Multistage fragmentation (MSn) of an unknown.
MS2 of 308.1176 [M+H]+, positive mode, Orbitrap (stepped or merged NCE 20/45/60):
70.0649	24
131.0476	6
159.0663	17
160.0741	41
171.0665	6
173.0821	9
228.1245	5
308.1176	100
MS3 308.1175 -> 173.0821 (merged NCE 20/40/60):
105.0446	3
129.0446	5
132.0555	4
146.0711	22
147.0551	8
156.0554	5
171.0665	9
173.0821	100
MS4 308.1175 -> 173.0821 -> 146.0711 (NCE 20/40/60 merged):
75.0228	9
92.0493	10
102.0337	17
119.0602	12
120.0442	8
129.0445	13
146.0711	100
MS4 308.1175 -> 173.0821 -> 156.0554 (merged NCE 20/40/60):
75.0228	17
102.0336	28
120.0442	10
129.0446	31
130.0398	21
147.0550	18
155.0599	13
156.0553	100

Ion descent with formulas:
C13H18N5O2S+ -(C4H9NO2S)-> C9H9N4+ -(CHN)-> C8H8N3+
C13H18N5O2S+ -(C4H9NO2S)-> C9H9N4+ -(H3N)-> C9H6N3+
Formula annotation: C13H17N5O2S
Give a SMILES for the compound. CN(C1CCN(c2ncnc3ncccc23)C1)S(C)(=O)=O
